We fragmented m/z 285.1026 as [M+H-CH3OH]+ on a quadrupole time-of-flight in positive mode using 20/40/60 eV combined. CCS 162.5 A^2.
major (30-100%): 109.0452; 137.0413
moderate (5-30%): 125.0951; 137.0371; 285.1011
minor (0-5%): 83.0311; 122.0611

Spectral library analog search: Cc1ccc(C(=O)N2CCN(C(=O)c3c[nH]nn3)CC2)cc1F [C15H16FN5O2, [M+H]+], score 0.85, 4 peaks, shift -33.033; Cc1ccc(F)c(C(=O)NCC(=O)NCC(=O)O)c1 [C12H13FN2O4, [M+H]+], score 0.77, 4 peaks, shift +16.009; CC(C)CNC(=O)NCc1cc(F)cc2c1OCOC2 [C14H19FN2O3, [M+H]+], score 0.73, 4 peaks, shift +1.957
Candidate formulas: C15H19F3N2S (-1.8 ppm), C13H26Cl2O4 (+2.3 ppm), C17H17FN2O3 (-2.5 ppm), C18H15F3N2 (+8.9 ppm); 52 CHNOPSFCl formulas within 10 ppm
Provide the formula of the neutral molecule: C17H17FN2O3
Assigned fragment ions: 109.0452 C7H6F+
Is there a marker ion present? 109.0452 = fluorobenzyl
2D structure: COC(=O)CN(C(=O)c1cc(C)cc(F)c1)c1cccc(C)n1
